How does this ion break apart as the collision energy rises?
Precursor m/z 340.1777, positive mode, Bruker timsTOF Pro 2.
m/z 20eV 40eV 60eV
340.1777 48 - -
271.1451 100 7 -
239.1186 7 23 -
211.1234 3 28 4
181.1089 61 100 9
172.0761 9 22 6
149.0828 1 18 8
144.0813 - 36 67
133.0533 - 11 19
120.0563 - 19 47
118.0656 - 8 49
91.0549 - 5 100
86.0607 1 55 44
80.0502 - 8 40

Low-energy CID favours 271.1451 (C16H19N2O2+), whereas high-energy CID favours 91.0549 (C7H7+).
ADDUCT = [M+H]+
FORMULA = C18H21N5O2
SMILES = c1cc(C)ccc1-c1cc(CN2CC(OC)CC2c2ncn[nH]2)on1
NAME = 5-[(2S,4R)-4-methoxy-1-{[3-(4-methylphenyl)-1,2-oxazol-5-yl]methyl}pyrrolidin-2-yl]-1H-1,2,4-triazole
